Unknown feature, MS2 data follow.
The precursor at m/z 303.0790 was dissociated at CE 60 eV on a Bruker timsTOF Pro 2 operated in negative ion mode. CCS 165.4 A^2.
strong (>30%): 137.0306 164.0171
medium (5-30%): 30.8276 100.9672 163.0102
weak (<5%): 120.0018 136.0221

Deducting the [M-H]- adduct from the precursor gives 303.0790 + 1.0073 = 304.0863 Da.
Of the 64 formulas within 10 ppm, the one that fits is C13H15F3N2OS (+1.8 ppm, RDBE 6).
My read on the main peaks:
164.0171 C8H6NOS-, loss of C5H8F3N
137.0306 C7H7NS-, loss of C6H7F3NO
100.9672 CF3S-, loss of C12H14N2O
Bond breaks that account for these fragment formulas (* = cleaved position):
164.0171 *Sc1cc(C)ccc1NC(*)=O
137.0306 *Nc1ccc(C)cc1S*
100.9672 *SC(F)(F)F
It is N-{4-methyl-2-[(trifluoromethyl)sulfanyl]phenyl}pyrrolidine-3-carboxamide, C13H15F3N2OS; SMILES string Cc1ccc(NC(=O)C2CCNC2)c(SC(F)(F)F)c1.
